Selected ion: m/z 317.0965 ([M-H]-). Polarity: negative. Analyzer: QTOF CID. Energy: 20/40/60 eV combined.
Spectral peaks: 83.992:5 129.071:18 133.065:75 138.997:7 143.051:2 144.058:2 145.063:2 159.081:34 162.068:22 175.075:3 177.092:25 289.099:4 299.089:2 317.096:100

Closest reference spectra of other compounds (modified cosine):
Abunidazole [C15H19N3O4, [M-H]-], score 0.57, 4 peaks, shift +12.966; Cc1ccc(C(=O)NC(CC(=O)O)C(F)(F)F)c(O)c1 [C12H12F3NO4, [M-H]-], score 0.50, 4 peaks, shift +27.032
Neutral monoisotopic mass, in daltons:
318.1038
Formula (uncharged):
C16H18N2O3S
Precursor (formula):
C16H17N2O3S-
Annotate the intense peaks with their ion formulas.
177.092 C11H13O2-; 159.081 C11H11O-; 133.065 C9H9O-
Groups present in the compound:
amide, alcohol, methoxy, benzene ring, thiazole
Enter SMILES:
COc1ccc(C2(C(=O)NCc3nccs3)CC(O)C2)cc1
